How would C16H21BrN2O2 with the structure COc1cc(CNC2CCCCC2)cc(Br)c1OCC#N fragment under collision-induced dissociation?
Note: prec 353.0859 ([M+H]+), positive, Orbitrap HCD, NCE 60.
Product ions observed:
# Intense, above 30% of base peak
184.959 [C7H6BrO+] 107.049 [C7H7O+]
# Moderate, 5-30%
212.954 [C8H6BrO2+] 135.043 213.962 [C8H7BrO2+]
# Faint, below 5%
185.967 [C7H7BrO+] 78.046 [C6H6+] 106.041 105.033 134.036 253.980 [C10H9BrNO2+] 183.951 [C7H5BrO+] 195.951 [C8H5BrO+] 55.054 [C4H7+]
